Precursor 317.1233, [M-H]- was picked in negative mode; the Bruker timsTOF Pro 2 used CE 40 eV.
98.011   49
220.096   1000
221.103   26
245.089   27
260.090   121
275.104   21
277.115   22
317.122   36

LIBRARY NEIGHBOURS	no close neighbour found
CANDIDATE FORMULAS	C13H17F3N4O2 (+0.7 ppm), C14H22O8 (-2.8 ppm), C8H18ClF3N8 (+3.4 ppm), C15H18N4O4 (-7.0 ppm); 48 CHNOPSFCl formulas within 10 ppm
FORMULA	C13H17F3N4O2
SMILES	Nc1nnc(CNC(=O)C23CCC(C(F)(F)F)(CC2)CC3)o1
